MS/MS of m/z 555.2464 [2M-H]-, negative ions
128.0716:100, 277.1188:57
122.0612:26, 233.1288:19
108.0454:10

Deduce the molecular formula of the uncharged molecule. C14H18N2O4. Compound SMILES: Cc1cccn(CC(=O)N2CCC(C(=O)O)CC2)c1=O. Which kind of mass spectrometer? Bruker timsTOF Pro 2. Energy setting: 60 eV. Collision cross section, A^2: 230.1.
